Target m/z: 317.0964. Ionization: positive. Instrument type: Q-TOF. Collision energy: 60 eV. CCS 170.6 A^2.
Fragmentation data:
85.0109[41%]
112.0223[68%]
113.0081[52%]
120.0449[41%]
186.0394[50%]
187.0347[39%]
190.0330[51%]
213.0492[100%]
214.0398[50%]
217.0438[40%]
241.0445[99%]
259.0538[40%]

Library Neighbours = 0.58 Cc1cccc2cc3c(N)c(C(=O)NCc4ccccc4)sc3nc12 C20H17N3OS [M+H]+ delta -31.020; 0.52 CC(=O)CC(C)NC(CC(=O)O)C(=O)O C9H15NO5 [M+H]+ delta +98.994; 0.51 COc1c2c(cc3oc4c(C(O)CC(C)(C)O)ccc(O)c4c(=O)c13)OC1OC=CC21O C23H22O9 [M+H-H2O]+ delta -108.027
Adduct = [M+H]+
Formula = C16H16N2O3S
Smiles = COc1cccc(-c2nc(-c3c(C)noc3C)cs2)c1OC
Name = 4-[2-(2,3-dimethoxyphenyl)-1,3-thiazol-4-yl]-3,5-dimethyl-1,2-oxazole
